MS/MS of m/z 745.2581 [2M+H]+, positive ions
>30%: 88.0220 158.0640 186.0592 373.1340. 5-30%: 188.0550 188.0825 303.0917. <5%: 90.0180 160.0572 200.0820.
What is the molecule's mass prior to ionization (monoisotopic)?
372.1256
What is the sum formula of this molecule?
C18H20N4O3S
What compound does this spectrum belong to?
3-butanoyl-N-[4-(pyrimidin-2-yloxy)phenyl]-1,3-thiazolidine-4-carboxamide
Best-matching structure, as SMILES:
CCCC(=O)N1CSCC1C(=O)Nc1ccc(Oc2ncccn2)cc1
MS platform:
Bruker timsTOF Pro 2
Collision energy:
20/40/60 eV combined
CCS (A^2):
264.2
